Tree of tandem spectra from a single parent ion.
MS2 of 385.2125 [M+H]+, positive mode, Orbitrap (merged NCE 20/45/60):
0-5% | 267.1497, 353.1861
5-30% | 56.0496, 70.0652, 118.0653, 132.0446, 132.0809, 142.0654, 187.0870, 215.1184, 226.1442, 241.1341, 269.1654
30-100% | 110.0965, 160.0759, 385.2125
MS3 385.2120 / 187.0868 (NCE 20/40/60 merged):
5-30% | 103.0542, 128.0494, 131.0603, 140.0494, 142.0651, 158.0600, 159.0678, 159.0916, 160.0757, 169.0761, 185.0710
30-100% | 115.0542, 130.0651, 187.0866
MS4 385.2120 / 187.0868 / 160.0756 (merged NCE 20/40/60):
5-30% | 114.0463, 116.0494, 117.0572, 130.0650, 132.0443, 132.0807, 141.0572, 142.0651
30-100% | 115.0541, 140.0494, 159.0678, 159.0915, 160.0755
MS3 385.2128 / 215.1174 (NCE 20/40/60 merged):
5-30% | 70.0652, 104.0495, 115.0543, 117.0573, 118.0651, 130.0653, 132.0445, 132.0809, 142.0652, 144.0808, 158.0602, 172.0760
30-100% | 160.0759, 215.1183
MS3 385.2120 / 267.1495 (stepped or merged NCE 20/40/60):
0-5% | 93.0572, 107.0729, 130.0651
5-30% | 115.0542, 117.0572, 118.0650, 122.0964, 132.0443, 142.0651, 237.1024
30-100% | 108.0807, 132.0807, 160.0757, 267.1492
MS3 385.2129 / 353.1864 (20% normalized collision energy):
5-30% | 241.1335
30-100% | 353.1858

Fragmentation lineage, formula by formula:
C22H29N2O4+, minus C11H18O3 gives C11H11N2O+, minus CHN gives C10H10NO+
C22H29N2O4+, minus C9H14O3 gives C13H15N2O+
C22H29N2O4+, minus C5H10O3 gives C17H19N2O+
C22H29N2O4+, minus CH4O gives C21H25N2O3+
Neutral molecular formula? C22H28N2O4
Identify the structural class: Organoheterocyclic compounds / Indolizidines
Inferred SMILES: CCC1CN2CCC3(C(=O)Nc4ccccc43)C2CC1C(=COC)C(=O)OC
